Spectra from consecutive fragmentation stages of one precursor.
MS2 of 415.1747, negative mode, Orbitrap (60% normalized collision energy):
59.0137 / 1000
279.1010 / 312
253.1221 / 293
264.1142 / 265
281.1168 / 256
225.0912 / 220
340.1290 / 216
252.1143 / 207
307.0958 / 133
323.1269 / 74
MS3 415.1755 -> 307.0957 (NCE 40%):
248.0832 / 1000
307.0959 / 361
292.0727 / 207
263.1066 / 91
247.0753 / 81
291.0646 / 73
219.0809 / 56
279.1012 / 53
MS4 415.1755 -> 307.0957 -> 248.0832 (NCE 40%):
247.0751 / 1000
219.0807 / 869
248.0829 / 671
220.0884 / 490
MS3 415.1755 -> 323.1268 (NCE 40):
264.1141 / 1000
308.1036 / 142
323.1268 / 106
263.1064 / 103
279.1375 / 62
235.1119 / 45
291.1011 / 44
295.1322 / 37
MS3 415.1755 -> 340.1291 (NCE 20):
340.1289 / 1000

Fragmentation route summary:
C23H27O7- -(C4H12O3)-> C19H15O4- -(C2H3O2)-> C17H12O2-
C23H27O7- -(C3H8O3)-> C20H19O4-
C23H27O7- -(C3H7O2)-> C20H20O5-
What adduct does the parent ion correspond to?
[M-H]-
From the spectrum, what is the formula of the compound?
C23H28O7
Is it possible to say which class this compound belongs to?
Lipids and lipid-like molecules / Steroids and steroid derivatives
Which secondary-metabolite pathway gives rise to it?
Terpenoids / Diterpenoids
Please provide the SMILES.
COC(=O)C1(C)C(=O)C=CC2(C)c3c(O)cc(C(C)C)cc3C(O)C(OC(C)=O)C12
